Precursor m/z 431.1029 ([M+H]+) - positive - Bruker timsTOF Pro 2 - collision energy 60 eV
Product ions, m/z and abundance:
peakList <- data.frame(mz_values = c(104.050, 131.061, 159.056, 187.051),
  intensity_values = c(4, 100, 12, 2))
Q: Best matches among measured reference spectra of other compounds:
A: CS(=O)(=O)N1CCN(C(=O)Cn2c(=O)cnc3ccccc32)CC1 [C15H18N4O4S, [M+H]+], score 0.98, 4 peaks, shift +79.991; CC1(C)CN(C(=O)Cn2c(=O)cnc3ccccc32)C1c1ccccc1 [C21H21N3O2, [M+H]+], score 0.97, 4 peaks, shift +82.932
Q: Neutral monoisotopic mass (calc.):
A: 430.0963
Q: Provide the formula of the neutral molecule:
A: C21H20Cl2N4O2
Q: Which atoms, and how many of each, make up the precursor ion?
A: C21H21Cl2N4O2+
Q: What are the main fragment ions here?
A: 159.056 C9H7N2O+, 131.061 C8H7N2+, 104.050 C7H6N+
Q: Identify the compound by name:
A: 1-{2-[4-(3,4-dichlorophenyl)-1,4-diazepan-1-yl]-2-oxoethyl}-1,2-dihydroquinoxalin-2-one
Q: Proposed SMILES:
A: c1(=O)cnc2ccccc2n1CC(=O)N1CCCN(c2ccc(Cl)c(Cl)c2)CC1
